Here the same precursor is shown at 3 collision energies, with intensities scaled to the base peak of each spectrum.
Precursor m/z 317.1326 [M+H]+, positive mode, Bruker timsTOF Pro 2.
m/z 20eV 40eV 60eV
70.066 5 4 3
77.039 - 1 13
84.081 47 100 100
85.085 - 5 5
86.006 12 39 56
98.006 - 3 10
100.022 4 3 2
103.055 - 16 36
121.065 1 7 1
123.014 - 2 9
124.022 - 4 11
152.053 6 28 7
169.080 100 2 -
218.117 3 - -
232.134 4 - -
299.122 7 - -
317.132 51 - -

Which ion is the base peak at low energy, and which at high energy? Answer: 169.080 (C8H13N2S+) and 84.081 (C5H10N+), respectively.
FORMULA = C17H20N2O2S
SMILES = O=C(C(O)Cc1ccccc1)N1CCCCC1c1nccs1
